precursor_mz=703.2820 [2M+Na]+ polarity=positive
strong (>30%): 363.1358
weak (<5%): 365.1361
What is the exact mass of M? 340.1457. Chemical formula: C16H24N2O4S. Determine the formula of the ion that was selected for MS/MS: C32H48N4NaO8S2+. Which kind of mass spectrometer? Bruker timsTOF Pro 2. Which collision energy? 40 eV. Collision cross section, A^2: 258.9.
